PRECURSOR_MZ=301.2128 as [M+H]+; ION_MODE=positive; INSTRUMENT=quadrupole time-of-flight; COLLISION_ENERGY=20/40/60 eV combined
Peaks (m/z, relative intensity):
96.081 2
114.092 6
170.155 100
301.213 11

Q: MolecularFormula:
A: C15H28N2O4
Q: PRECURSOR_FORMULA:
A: C15H29N2O4+
Q: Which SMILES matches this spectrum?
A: CC1CN(C(C(=O)N(C)CCC(=O)O)C(C)C)CC(C)O1
Q: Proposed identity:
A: 3-[2-(2,6-dimethylmorpholin-4-yl)-N,3-dimethylbutanamido]propanoic acid
